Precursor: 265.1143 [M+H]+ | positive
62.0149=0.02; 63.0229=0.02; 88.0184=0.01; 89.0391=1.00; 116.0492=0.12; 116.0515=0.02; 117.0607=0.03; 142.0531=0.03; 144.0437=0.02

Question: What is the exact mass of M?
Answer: 264.1074
Question: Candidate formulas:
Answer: C14H14F2N2O (-1.5 ppm), C6H16ClF3N6 (-2.6 ppm), C9H20N4OS2 (-3.1 ppm), C13H22Cl2O (+8.5 ppm), C12H22ClO2P (+9.2 ppm); 20 CHNOPSFCl formulas within 10 ppm
Question: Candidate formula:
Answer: C14H14F2N2O
Question: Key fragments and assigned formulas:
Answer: 116.0492 C8H6N+
Question: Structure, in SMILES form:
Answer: O=C(c1cc2ccccc2[nH]1)N(CC(F)F)C1CC1
Question: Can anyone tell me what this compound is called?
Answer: N-cyclopropyl-N-(2,2-difluoroethyl)-1H-indole-2-carboxamide
Question: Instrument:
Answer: Bruker timsTOF Pro 2
Question: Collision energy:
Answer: 60 eV
Question: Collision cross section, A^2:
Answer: 155.7
